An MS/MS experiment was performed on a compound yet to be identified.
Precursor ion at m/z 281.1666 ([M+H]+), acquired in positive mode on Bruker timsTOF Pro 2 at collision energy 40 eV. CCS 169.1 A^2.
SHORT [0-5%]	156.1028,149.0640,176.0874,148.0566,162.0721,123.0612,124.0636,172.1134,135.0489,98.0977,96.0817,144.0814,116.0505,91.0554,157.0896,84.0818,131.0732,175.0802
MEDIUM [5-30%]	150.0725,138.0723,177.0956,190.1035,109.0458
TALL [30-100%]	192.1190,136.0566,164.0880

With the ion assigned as [M+H]+, the free molecule has mass 281.1666 - 1.0073 = 280.1593.
Formula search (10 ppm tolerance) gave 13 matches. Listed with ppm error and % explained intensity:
C15H21FN2O2 +2.2 ppm, 100%
C18H20N2O +6.3 ppm, 6%
C8H18F2N8O +7.7 ppm, 70%
C10H24N4O3S +8.6 ppm, 93%
C12H25FN2O2S -9.8 ppm, 10%
The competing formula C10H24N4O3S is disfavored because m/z 109.0458, explained by C15H21FN2O2 as C7H6F+, is not a subformula ion of it.
Preferred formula C15H21FN2O2 -- +2.2 ppm, RDBE 6, strongest fragment support.
Fragment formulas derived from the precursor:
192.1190 C12H15FN+, loss of C3H7NO2
164.0880 C10H11FN+, loss of C5H11NO2
150.0725 C9H9FN+, loss of C6H13NO2
138.0723 C8H9FN+, loss of C7H13NO2
136.0566 C8H7FN+, loss of C7H15NO2
Everything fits N-[1-(2-fluoro-5-methylphenyl)piperidin-3-yl]-2-methoxyacetamide, C15H21FN2O2, SMILES COCC(=O)NC1CCCN(c2cc(C)ccc2F)C1.
